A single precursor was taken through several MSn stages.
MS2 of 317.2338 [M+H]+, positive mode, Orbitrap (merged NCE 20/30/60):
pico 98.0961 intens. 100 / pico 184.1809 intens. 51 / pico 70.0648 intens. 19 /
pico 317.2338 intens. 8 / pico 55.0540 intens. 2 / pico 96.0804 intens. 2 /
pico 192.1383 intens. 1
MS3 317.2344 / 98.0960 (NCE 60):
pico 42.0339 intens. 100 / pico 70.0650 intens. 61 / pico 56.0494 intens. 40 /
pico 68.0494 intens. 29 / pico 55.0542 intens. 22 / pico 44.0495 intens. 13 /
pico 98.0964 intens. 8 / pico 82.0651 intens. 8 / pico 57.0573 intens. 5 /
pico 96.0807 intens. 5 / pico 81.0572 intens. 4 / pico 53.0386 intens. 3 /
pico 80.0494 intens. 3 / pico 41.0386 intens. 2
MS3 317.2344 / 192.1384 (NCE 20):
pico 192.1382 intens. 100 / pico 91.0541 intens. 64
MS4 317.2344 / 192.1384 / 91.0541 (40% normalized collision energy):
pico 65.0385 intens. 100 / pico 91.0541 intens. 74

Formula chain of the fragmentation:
C18H29N4O+, minus C12H17N3O gives C6H12N+
formula	C18H28N4O
smiles	CN1CCCC(N2CCN(C(=O)NCc3ccccc3)CC2)C1
